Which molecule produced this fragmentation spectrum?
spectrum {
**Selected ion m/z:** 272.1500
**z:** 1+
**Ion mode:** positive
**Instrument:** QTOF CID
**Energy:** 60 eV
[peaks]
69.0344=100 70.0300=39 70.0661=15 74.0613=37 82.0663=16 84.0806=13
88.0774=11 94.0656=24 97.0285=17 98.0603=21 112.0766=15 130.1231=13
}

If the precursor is [M+H]+, then M = 272.1500 - 1.0073 = 271.1427 Da.
Against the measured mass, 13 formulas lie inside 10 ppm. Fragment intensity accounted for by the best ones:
C14H17N5O -2.2 ppm, 97%
C13H21NO5 +2.8 ppm, 97%
C11H18FN5O2 -6.4 ppm, 97%
C12H22N3O2P -8.3 ppm, 97%
Fragments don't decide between C13H21NO5 and C14H17N5O here. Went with C13H21NO5 (+2.8 ppm, RDBE 4).
Formulas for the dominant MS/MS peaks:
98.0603 C5H8NO+, loss of C8H14O4
97.0285 C5H5O2+, loss of C8H17NO3
94.0656 C6H8N+, loss of C7H14O5
82.0663 C5H8N+, loss of C8H14O5
74.0613 C3H8NO+, loss of C10H14O4
70.0300 C3H4NO+, loss of C10H18O4
69.0344 C4H5O+, loss of C9H17NO4
The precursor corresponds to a C13H21NO5 species with structure CC(C)C1CN(C(=O)C2CCC(C(=O)O)O2)CCO1.
